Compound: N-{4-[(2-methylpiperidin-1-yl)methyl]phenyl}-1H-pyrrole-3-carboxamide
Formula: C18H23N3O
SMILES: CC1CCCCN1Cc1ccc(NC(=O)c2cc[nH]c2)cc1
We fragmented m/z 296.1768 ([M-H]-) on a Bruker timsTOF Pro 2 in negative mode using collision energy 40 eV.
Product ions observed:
high, > 30 % | 66.0352; 104.0501
mid, 5–30 % | 106.0661; 198.0767; 198.0921; 203.1558; 296.1794
low, ≤ 5 % | 93.0237; 96.0804; 102.0350; 103.0419; 105.0578; 122.0613
